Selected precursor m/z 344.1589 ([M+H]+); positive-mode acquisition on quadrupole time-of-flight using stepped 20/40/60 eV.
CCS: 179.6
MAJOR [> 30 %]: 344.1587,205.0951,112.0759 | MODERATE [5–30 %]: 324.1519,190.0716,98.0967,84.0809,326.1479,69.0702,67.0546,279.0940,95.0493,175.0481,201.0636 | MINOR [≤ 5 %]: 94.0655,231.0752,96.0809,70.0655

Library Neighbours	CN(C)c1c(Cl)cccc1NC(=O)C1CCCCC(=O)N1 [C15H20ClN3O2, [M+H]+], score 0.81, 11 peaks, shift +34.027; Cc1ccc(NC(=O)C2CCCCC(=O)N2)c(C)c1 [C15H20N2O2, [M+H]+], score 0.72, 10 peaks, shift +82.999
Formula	C16H20F3N3O2
Fragments	324.1519 C16H20F2N3O2+; 205.0951 C9H12F3N2+; 190.0716 C8H9F3N2+; 112.0759 C6H10NO+; 98.0967 C6H12N+
Neutral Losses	FH (hydrogen fluoride) to 324.1519
Groups	amide, lactam, aniline nitrogen, benzene ring, trifluoromethyl
Smiles	CN(C)c1ccc(C(F)(F)F)cc1NC(=O)C1CCCCC(=O)N1
